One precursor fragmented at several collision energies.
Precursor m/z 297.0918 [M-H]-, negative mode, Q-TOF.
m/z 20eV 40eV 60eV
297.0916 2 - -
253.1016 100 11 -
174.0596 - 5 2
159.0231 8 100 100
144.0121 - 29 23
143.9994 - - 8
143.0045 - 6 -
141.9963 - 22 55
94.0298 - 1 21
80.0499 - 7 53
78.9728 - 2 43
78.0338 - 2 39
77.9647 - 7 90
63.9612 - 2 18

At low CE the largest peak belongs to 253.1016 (C12H17N2O2S-); by high CE, 159.0231 (C5H7N2O2S-) is largest.
{"fragments": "253.1016 C12H17N2O2S-, 159.0231 C5H7N2O2S-, 144.0121 C5H6NO2S-, 141.9963 C5H4NO2S-, 94.0298 C5H4NO-, 80.0499 C5H6N-, 78.9728 HNO2S-, 78.0338 C5H4N-", "formula": "C13H18N2O4S", "smiles": "Cn1cc(S(=O)(=O)NCC2CC=CCC2)cc1C(=O)O"}
